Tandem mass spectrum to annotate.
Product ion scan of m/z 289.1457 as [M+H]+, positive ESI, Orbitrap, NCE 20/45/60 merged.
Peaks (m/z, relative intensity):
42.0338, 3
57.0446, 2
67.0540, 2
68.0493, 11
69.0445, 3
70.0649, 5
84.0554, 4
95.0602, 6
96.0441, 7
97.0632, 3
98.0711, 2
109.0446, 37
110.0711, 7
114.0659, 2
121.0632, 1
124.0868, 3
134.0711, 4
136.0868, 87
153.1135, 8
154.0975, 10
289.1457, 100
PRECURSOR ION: C15H18FN4O+
FRAGMENTS: 136.0868 C7H10N3+; 109.0446 C7H6F+; 68.0493 C4H6N+
DIAGNOSTIC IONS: 109.0446 = fluorobenzyl
FORMULA: C15H17FN4O
RDBE: 9
SMILES: Cc1nc2n(n1)CC(NC(=O)Cc1ccc(F)cc1)CC2
